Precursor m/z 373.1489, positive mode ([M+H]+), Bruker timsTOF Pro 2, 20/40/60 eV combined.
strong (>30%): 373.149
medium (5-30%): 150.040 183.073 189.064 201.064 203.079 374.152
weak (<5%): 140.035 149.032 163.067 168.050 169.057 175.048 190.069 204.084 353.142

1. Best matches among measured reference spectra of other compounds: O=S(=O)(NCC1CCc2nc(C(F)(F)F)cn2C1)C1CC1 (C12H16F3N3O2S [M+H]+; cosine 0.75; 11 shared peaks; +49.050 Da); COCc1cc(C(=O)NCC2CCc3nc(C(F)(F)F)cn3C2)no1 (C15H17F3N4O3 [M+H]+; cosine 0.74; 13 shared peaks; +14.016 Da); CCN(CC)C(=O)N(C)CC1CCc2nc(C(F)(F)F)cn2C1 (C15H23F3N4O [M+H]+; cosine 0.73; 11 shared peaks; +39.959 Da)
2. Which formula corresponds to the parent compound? C16H19F3N4O3
3. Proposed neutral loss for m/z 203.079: C7H10N2O3
4. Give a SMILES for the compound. COCc1cc(C(=O)N(C)CC2CCc3nc(C(F)(F)F)cn3C2)no1
